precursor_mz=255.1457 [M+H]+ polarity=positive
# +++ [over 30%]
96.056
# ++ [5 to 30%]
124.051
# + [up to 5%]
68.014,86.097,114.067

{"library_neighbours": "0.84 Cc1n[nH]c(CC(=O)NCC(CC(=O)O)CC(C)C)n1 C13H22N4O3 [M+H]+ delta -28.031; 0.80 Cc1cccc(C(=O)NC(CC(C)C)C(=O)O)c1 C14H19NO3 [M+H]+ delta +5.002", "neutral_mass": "254.1379", "formula": "C11H18N4O3", "diagnostic_ions": "86.097 = leucine/isoleucine immonium", "smiles": "Cc1n[nH]c(CC(=O)NC(CC(C)C)C(=O)O)n1", "name": "(2R)-4-methyl-2-[2-(3-methyl-1H-1,2,4-triazol-5-yl)acetamido]pentanoic acid", "instrument": "Bruker timsTOF Pro 2", "collision_energy": "60 eV", "ccs": "165.3"}
